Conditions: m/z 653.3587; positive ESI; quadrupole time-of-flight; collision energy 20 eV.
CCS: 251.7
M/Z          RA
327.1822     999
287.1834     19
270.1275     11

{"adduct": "[2M+H]+", "formula": "C18H22N4O2", "fragments": "327.1822 C18H23N4O2+"}
